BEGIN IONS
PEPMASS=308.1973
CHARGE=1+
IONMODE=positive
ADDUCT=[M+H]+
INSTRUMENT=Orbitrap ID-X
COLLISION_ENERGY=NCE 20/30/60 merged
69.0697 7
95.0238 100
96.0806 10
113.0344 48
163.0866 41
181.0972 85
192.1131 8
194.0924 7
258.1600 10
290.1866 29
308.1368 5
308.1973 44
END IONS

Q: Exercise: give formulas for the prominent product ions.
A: 290.1866 C16H24N3O2+; 258.1600 C15H20N3O+; 194.0924 C9H12N3O2+; 192.1131 C10H14N3O+; 163.0866 C9H11N2O+; 96.0806 C6H10N+; 95.0238 C4H3N2O+; 69.0697 C5H9+
Q: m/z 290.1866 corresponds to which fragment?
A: C16H24N3O2+
Q: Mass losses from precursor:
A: H2O (water) to 290.1866
Q: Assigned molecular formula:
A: C16H25N3O3
Q: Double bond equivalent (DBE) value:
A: 6
Q: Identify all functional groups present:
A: amide, alcohol, methoxy, piperidine, pyrazole
Q: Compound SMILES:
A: COCC1(O)CCN(C(=O)c2ccn(C3CCCC3)n2)CC1
Q: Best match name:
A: 1-(1-cyclopentyl-1H-pyrazole-3-carbonyl)-4-(methoxymethyl)piperidin-4-ol
